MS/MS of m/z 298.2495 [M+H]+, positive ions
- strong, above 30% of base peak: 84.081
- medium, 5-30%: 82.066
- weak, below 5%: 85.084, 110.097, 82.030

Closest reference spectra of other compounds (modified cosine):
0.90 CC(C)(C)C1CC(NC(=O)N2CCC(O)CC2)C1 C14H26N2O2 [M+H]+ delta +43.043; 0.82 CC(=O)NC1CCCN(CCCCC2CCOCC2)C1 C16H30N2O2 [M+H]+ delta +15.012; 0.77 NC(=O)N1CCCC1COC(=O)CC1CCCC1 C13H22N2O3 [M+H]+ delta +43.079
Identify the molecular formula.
C16H31N3O2
Write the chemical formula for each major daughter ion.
84.081 C5H10N+, 82.066 C5H8N+
Any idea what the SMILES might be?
C(C)C(N)(CC)CNC(=O)N1CCCC(OC2CCC2)C1
Instrument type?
Bruker timsTOF Pro 2
CE:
60 eV
Collision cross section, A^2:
172.1
